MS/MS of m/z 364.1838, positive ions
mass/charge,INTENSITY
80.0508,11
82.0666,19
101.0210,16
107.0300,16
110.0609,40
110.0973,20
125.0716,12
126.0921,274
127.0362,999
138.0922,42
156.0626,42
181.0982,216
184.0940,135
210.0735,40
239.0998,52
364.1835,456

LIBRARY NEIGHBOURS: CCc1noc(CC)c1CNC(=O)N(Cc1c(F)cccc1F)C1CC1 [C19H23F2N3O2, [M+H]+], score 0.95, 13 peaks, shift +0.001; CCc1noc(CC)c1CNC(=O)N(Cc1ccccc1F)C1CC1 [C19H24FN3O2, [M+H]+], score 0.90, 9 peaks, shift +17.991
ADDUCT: [M+H]+
FORMULA: C19H23F2N3O2
FRAGMENTS: 239.0998 C12H13F2N2O+; 184.0940 C10H12F2N+; 181.0982 C9H13N2O2+; 127.0362 C7H5F2+; 126.0921 C7H12NO+
SMILES: CCc1noc(CC)c1CNC(=O)N(Cc1ccc(F)cc1F)C1CC1
INSTRUMENT: Bruker timsTOF Pro 2
COLLISION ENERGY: 20/40/60 eV combined
CCS: 184.0
